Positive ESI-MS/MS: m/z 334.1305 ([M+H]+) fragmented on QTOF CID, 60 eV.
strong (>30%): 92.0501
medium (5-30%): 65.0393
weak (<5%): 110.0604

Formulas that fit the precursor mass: C18H15N5O2 (+1.9 ppm), C13H21FN3O4P (-6.4 ppm), C16H25Cl2NO2 (-9.0 ppm); 57 CHNOPSFCl formulas within 10 ppm
Neutral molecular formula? C18H15N5O2
Precursor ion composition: C18H16N5O2+
Identify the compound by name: 5-methyl-1-{3-[5-(3-methylpyridin-2-yl)-1,2,4-oxadiazol-3-yl]phenyl}-2,3-dihydro-1H-imidazol-2-one
Structure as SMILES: Cc1cccnc1-c1nc(-c2cccc(-n3c(C)c[nH]c3=O)c2)no1
